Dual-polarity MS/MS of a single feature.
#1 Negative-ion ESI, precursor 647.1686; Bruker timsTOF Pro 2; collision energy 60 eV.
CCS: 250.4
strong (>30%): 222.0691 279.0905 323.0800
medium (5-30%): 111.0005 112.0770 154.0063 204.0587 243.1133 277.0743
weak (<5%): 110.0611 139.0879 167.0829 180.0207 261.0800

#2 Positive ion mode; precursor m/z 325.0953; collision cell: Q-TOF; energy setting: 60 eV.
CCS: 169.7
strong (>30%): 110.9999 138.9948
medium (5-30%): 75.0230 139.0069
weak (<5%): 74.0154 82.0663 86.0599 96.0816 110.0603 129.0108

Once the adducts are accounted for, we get 324.0879 from 647.1686 as [2M-H]-, 324.0880 from 325.0953 as [M+H]+.
formula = C15H17ClN2O4
fragments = from the [M+H]+ precursor, 138.9948 C7H4ClO+, 110.9999 C6H4Cl+, 82.0663 C5H8N+, 75.0230 C6H3+, 74.0154 C6H2+
name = (2S,5S)-1-(4-chlorobenzoyl)-5-(methylcarbamoyl)piperidine-2-carboxylic acid
smiles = CNC(=O)C1CCC(C(=O)O)N(C(=O)c2ccc(Cl)cc2)C1
